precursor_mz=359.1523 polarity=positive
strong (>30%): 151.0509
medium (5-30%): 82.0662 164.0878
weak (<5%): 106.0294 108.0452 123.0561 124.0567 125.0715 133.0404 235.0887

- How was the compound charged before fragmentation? [M+H]+
- Formula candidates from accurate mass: C19H23N2O3P (+1.1 ppm), C18H19FN4O3 (+2.5 ppm), C10H24ClFN8OS (-4.5 ppm), C17H23FO7 (+6.3 ppm); 74 CHNOPSFCl formulas within 10 ppm
- Based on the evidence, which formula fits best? C18H19FN4O3
- Precursor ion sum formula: C18H20FN4O3+
- Name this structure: N2-[1-(2-fluorophenyl)-2-oxopiperidin-3-yl]-1-methyl-1H-pyrrole-2,4-dicarboxamide
- Elucidated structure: Cn1cc(C(N)=O)cc1C(=O)NC1CCCN(c2ccccc2F)C1=O
- Instrument: Bruker timsTOF Pro 2
- Which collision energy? 40 eV
- Collision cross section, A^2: 188.3
